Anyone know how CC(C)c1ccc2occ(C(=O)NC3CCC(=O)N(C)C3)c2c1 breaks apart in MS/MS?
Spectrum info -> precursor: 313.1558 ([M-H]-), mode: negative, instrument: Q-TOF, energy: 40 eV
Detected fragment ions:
big peaks [>30%]: 144.058 / 159.082
mid-size peaks [5-30%]: 143.050
